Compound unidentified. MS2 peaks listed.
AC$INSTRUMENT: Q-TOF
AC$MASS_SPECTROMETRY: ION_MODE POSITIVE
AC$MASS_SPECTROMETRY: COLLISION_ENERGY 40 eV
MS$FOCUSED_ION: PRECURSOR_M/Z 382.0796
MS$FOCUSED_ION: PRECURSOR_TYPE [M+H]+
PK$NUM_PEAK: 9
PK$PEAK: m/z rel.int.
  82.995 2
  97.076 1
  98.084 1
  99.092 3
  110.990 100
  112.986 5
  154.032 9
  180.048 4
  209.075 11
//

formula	C17H17ClFN3O2S
smiles	C1CN(CC(=O)Nc2cc(Cl)ccc2F)CCN1C(=O)c1cccs1
name	N-(5-chloro-2-fluorophenyl)-2-[4-(thiophene-2-carbonyl)piperazin-1-yl]acetamide
